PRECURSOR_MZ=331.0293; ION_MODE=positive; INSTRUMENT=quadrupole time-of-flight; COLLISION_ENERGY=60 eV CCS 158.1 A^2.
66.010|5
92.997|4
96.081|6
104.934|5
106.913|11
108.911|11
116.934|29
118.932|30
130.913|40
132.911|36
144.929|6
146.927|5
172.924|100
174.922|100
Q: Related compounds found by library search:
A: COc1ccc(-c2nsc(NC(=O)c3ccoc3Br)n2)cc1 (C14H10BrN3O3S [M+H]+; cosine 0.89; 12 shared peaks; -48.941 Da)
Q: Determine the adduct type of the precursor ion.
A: [M+H]+
Q: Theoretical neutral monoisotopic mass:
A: 330.0215
Q: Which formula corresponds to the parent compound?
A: C12H15BrN2O4
Q: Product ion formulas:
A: 172.924 C5H2BrO2+; 144.929 C4H2BrO+; 116.934 C3H2Br+
Q: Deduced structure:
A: NC(=O)CC1(O)CCCN(C(=O)c2ccoc2Br)C1
